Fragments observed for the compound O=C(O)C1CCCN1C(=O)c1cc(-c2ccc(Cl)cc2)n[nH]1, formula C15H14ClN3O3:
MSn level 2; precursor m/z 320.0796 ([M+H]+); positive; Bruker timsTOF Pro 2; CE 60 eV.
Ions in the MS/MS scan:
| m/z | intensidade | atribuição |
| --- | --- | --- |
| 111.0000 | 0.06 | C6H4Cl+ |
| 114.0465 | 0.06 |  |
| 123.0004 | 0.16 |  |
| 142.0492 | 0.03 | C6H8NO3+ |
| 149.0161 | 0.14 |  |
| 150.0112 | 1.00 |  |
| 177.0225 | 0.08 | C9H6ClN2+ |
| 205.0171 | 0.34 | C10H6ClN2O+ |
